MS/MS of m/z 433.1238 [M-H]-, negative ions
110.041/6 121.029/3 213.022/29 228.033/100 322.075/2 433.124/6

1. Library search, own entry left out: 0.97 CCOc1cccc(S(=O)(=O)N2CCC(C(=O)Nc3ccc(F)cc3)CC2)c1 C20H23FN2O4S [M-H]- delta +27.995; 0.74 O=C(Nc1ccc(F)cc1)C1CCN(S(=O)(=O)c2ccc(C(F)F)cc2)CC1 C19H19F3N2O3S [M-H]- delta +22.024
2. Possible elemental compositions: C21H23FN2O5S (-0.2 ppm), C17H32Cl2O6S (+3.3 ppm), C23H24ClFO5 (+3.3 ppm), C16H33Cl2N2O3PS (-3.6 ppm), C12H24ClFN6O8 (-4.0 ppm); 128 CHNOPSFCl formulas within 5 ppm
3. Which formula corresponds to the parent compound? C21H23FN2O5S
4. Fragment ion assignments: 228.033 C9H10NO4S-, 213.022 C9H9O4S-, 110.041 C6H5FN-
5. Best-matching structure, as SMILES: C1CC(C(=O)Nc2ccc(F)cc2)CCN1S(=O)(=O)c1cccc(C(=O)OCC)c1
6. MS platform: Orbitrap ID-X
7. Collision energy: NCE 30
